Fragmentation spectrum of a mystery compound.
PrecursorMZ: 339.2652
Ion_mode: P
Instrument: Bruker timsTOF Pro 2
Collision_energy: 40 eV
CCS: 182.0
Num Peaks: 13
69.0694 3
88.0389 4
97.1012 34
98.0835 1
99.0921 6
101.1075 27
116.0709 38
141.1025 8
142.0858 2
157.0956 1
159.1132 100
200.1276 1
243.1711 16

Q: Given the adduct [M+H]+, what is the neutral mass? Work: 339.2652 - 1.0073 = 338.2579 Da.
How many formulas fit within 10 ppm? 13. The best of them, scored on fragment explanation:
C19H34N2O3 +2.9 ppm, 95%
C13H35N6O2P +5.9 ppm, 86%
C12H31FN8O2 +7.5 ppm, 86%
Top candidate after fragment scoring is C19H34N2O3 at +2.9 ppm with RDBE 4.
Annotated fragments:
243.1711 C12H23N2O3+, loss of C7H12
159.1132 C7H15N2O2+, loss of C12H20O
116.0709 C5H10NO2+, loss of C14H25NO
101.1075 C5H13N2+, loss of C14H22O3
97.1012 C7H13+, loss of C12H22N2O3
Structure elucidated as CC(C)(C)C(=O)N1CCCN(C(=O)COC2CCCCC2C)CC1; its formula is C19H34N2O3.
